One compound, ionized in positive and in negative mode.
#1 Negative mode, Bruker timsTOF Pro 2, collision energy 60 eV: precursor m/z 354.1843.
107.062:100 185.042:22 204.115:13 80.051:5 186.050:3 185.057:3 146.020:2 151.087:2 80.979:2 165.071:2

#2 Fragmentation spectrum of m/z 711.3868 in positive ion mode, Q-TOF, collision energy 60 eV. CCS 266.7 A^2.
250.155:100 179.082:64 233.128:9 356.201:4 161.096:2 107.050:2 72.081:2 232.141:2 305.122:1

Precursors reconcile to 355.1916 from 354.1843 as [M-H]-, 355.1898 from 711.3868 as [2M+H]+.
formula: C20H25N3O3
fragments: from the [2M+H]+ precursor, 250.155 C13H20N3O2+, 233.128 C13H17N2O2+, 179.082 C9H11N2O2+
smiles: c12ccccc1CN(C(=O)c1n[nH]c3c1CC(C)OC3C)CC(C)(C)O2
